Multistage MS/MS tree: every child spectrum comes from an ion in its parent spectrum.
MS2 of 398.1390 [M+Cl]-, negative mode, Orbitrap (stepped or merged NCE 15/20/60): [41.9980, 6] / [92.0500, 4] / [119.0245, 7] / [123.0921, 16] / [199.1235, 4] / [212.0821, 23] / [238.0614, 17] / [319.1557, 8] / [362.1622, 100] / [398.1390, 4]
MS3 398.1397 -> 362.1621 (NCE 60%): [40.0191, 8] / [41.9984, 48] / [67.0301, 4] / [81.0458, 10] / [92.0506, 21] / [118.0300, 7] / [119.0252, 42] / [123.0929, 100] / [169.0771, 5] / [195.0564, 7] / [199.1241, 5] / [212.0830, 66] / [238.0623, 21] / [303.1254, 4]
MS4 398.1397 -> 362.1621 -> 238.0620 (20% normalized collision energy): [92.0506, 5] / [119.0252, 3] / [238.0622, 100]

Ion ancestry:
C20H21ClN5O2- -(ClH)-> C20H20N5O2- -(C7H12N2)-> C13H8N3O2-
Deduce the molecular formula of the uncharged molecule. C20H21N5O2. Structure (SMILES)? CC(C)(C)c1cc(C(=O)Nc2cccc(C(=O)Nc3ccncc3)c2)n[nH]1.
